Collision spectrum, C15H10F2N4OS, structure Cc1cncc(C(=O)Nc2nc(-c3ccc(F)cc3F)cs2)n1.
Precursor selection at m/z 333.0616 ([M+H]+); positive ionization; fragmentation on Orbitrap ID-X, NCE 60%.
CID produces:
[
66.033;310
93.044;95
95.060;30
111.055;1000
239.008;33
]
